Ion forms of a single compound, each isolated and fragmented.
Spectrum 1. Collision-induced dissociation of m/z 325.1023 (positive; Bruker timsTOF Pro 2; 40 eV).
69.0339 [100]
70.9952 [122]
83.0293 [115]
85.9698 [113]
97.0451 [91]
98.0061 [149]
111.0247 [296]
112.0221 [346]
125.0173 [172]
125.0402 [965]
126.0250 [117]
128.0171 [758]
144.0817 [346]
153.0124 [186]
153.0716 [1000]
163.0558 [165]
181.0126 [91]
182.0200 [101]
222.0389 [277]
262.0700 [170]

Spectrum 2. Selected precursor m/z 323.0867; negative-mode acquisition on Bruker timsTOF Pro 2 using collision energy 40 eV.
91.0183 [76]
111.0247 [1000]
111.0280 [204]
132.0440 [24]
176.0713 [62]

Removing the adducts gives 324.0950 from 325.1023 as [M+H]+, 324.0940 from 323.0867 as [M-H]-.
{"formula": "C15H17FN2O3S", "fragments": "from the [M+H]+ precursor, 153.0716 C9H10FO+, 125.0402 C7H6FO+, 125.0173 C5H5N2S+, 112.0221 C5H6NS+, 111.0247 C6H4FO+", "smiles": "CCC(Oc1ccccc1F)C(=O)NCc1nc(CO)cs1"}
